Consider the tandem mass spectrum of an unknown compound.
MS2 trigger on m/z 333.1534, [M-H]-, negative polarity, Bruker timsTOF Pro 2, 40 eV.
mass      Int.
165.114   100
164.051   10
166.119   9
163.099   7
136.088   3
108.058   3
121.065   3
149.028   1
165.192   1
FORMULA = C17H20F2N4O
SMILES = Cc1nc(C2CCN(C(=O)C(C)c3c(F)cccc3F)CC2)n[nH]1
